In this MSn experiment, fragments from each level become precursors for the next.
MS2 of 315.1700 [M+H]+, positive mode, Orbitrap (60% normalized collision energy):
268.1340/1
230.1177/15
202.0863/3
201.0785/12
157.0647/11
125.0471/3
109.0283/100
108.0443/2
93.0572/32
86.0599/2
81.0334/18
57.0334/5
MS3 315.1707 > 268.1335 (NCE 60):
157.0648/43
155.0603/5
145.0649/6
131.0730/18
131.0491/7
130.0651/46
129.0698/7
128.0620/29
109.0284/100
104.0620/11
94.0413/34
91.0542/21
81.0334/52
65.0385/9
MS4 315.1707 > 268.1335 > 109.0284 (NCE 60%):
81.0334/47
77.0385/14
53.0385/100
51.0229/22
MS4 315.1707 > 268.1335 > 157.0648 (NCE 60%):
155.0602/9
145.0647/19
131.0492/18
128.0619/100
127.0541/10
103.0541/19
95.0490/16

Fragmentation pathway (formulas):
C18H23N2O3+ -(CH5NO)-> C17H18NO2+ -(C11H13N)-> C6H5O2+
C18H23N2O3+ -(CH5NO)-> C17H18NO2+ -(C6H9NO)-> C11H9O+
formula	C18H22N2O3
smiles	CCOc1ccc(Oc2ccc(NC(=O)C(C)CN)cc2)cc1
